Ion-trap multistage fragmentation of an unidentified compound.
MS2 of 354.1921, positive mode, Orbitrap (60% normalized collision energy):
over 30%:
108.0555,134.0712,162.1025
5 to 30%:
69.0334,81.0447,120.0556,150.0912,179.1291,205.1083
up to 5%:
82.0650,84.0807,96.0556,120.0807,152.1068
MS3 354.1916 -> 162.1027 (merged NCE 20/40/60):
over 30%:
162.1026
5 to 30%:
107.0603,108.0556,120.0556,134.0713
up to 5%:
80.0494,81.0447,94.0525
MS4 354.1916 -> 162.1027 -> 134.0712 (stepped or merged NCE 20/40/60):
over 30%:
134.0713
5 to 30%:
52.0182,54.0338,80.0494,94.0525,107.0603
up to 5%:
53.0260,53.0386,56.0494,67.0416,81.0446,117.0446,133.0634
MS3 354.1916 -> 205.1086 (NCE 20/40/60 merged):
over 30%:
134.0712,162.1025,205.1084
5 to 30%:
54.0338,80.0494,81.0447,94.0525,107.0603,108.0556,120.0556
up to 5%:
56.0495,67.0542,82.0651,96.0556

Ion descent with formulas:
C19H24N5O2+ -(C10H12N2O2)-> C9H12N3+ -(C2H4)-> C7H8N3+
C19H24N5O2+ -(C9H11NO)-> C10H13N4O+
adduct: [M+H]+
formula: C19H23N5O2
smiles: O=C(NC1CCCN(c2cccnn2)C1)C1CCOC1c1cccnc1
